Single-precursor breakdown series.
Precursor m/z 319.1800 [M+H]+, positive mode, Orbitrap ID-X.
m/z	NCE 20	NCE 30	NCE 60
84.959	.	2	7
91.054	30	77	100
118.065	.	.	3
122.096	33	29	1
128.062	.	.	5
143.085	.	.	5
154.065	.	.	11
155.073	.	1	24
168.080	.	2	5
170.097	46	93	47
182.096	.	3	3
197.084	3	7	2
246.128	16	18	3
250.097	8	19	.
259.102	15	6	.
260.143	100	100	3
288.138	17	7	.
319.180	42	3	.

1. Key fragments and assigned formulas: 288.138 C20H18NO+, 170.097 C12H12N+, 155.073 C11H9N+, 154.065 C11H8N+, 122.096 C8H12N+, 91.054 C7H7+
2. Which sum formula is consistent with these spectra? C21H22N2O
3. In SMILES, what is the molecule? Cc1ccc(-n2cccc2CC(=O)N(C)Cc2ccccc2)cc1
